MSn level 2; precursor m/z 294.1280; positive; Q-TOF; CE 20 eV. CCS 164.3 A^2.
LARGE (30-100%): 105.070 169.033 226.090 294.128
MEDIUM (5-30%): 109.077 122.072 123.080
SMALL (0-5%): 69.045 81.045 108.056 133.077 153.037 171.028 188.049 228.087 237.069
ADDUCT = [M+H]+
PRECURSOR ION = C14H20N3O2S+
FRAGMENTS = 226.090 C11H16NO2S+, 169.033 C8H9O2S+, 122.072 C6H8N3+, 109.077 C6H9N2+, 105.070 C8H9+
FORMULA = C14H19N3O2S
NAME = 2,5-dimethyl-N-[1-(1H-pyrazol-1-yl)propan-2-yl]benzene-1-sulfonamide
SMILES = Cc1ccc(C)c(S(=O)(=O)NC(C)Cn2cccn2)c1
